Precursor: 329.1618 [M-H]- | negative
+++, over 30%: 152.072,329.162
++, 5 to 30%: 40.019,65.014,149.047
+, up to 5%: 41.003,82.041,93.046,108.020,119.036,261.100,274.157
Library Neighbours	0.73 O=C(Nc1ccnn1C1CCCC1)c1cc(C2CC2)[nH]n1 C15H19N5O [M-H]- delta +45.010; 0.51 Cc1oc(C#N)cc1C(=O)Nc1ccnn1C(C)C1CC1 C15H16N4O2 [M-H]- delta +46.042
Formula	C17H22N4O3
Fragments	261.100 C12H13N4O3-, 152.072 C8H10NO2-, 149.047 C6H5N4O-, 65.014 C3HN2-, 40.019 C2H2N-
Smiles	CC(C1CC1)n1nccc1NC(=O)c1coc(C2CCOCC2)n1
Instrument	Orbitrap ID-X, MSn scans merged into one pseudo-MS2
Collision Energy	NCE 20/40/45/60 merged
